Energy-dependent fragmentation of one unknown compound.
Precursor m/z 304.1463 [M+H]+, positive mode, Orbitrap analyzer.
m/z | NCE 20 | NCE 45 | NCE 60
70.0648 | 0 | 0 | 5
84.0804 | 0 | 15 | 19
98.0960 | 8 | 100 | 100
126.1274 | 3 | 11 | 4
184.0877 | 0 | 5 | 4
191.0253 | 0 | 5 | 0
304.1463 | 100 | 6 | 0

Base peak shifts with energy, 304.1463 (C18H23ClNO+) first, then 98.0960 (C6H12N+) at the top of the ramp.
fragments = 126.1274 C8H16N+; 98.0960 C6H12N+; 84.0804 C5H10N+
formula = C18H22ClNO
smiles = Clc1ccc(OCCCN2CCCCC2)c2ccccc12
